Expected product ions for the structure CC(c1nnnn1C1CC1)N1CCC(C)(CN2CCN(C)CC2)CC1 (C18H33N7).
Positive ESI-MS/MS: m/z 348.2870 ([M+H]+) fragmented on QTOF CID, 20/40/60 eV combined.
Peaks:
| m/z | rel. int. | ion |
|---|---|---|
| 348.2878 | 33 | C18H34N7+ |
| 248.1875 | 6 | C13H22N5+ |
| 238.2287 | 56 | C14H28N3+ |
| 165.1393 | 3 | C10H17N2+ |
| 140.1442 | 16 | C9H18N+ |
| 138.1287 | 100 | C9H16N+ |
| 110.0970 | 2 | C7H12N+ |
| 109.0875 | 2 | C7H11N+ |
| 96.0819 | 3 | C6H10N+ |
| 95.0863 | 3 | C7H11+ |
Collision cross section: 181.9
